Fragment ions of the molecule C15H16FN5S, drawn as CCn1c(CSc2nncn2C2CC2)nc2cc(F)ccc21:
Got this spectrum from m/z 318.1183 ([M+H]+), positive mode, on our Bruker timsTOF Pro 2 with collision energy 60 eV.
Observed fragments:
m/z (Th): 177.0825, 176.0736, 175.0670, 162.0591, 161.0515, 151.0670, 149.0519, 137.0519, 136.0566, 136.0438, 135.0491, 122.0408, 110.0408, 109.0454, 95.0298, 83.0295
Abundance: 42, 10, 19, 14, 8, 19, 100, 38, 23, 10, 14, 46, 35, 49, 25, 22
